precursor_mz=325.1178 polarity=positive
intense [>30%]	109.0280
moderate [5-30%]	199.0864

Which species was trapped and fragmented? [M+H]+. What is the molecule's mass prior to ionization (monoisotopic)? 324.1110. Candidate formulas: C16H18F2N2OS (-0.8 ppm), C18H16N2O4 (-1.5 ppm), C11H16N8O2S (-3.6 ppm), C17H19F2O2P (+4.5 ppm); 30 CHNOPSFCl formulas within 5 ppm. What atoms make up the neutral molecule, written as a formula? C18H16N2O4. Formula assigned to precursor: C18H17N2O4+. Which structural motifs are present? amide; benzene ring; furan. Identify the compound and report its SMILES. Cc1ccc(C(=O)Nc2ccccc2NC(=O)c2ccc(C)o2)o1. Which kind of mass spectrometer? Orbitrap ID-X. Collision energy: NCE 30%.
